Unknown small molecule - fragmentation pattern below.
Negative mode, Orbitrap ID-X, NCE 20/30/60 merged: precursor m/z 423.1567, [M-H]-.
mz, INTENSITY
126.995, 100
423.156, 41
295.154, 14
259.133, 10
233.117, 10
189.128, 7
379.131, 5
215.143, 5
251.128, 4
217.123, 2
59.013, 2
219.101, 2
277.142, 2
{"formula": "C22H29ClO6", "class": "Lipids and lipid-like molecules > Fatty Acyls > Eicosanoids", "smiles": "O=C(O)CCCC=CCC1C(O)CC(O)C1C=CC(O)COc1cccc(Cl)c1", "name": "cloprostenol"}
